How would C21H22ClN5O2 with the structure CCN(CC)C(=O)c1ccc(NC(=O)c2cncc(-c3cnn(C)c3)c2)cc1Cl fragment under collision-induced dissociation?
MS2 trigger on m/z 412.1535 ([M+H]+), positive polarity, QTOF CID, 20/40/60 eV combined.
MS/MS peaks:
72.0445:4 100.0755:2 104.0495:3 131.0607:12 143.0485:3 154.9901:17 157.0639:2 158.0718:99 186.0669:100 339.0644:91 412.1538:49
